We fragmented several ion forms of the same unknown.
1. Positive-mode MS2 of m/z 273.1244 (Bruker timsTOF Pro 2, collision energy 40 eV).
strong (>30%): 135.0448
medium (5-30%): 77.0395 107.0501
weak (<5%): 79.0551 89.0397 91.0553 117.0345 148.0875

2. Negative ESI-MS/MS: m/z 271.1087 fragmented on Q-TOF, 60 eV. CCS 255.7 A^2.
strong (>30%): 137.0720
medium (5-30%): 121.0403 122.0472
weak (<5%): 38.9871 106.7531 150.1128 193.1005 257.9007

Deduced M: 272.1171 from 273.1244 as [M+H]+; 272.1160 from 271.1087 as [M-H]-.
Formula: C15H16N2O3
Fragments: from the [M-H]- precursor, 137.0720 C7H9N2O-; 122.0472 C6H6N2O-; 121.0403 C6H5N2O-
Smiles: CC(C)c1cc(=O)n(Cc2cccc(C(=O)O)c2)cn1
